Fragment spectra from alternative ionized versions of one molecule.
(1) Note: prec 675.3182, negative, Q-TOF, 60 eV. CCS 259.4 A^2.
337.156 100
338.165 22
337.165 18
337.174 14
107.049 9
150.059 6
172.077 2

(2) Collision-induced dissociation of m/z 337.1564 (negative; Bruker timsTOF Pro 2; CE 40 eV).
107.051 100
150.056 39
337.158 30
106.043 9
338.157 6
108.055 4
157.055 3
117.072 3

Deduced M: 338.1627 from 675.3182 as [2M-H]-, 338.1637 from 337.1564 as [M-H]-.
formula	C20H22N2O3
fragments	from the [2M-H]- precursor, 337.156 C20H21N2O3-; 107.049 C7H7O-
smiles	Cc1c(O)cccc1C(=O)NCC1CC(=O)N(C)C1c1ccccc1
name	3-hydroxy-2-methyl-N-[(1-methyl-5-oxo-2-phenylpyrrolidin-3-yl)methyl]benzamide
